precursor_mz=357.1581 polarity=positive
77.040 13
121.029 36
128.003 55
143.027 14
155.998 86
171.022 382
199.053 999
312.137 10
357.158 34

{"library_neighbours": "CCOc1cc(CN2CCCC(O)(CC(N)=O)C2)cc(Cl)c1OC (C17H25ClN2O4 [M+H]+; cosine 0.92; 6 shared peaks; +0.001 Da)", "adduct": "[M+H]+", "neutral_mass": "356.1503", "formula": "C17H25ClN2O4", "fragments": "171.022 C8H8ClO2+, 155.998 C7H5ClO2+, 128.003 C6H5ClO+, 121.029 C7H5O2+", "smiles": "CCOc1cc(CN2CCCC2(COC)C(N)=O)cc(Cl)c1OC", "instrument": "Bruker timsTOF Pro 2", "collision_energy": "stepped 20/40/60 eV", "ccs": "187.1"}
